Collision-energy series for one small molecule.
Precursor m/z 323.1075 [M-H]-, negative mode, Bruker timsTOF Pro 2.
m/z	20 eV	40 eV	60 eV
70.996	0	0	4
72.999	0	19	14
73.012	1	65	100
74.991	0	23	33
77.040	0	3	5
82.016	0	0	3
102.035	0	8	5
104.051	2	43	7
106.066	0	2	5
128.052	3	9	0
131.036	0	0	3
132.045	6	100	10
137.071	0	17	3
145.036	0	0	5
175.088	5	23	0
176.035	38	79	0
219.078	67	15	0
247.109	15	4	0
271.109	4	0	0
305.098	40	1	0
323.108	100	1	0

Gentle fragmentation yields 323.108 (C15H19N2O4S-) as the main ion, while stronger fragmentation makes 73.012 (C3H5S-) the main ion.
Give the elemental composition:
C15H20N2O4S
So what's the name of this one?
3-{[(6-methyl-1-oxo-1lambda4,4-thiazepane-4-carbonyl)amino]methyl}benzoic acid
2D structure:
CC1CN(C(=O)NCc2cccc(C(=O)O)c2)CCS(=O)C1
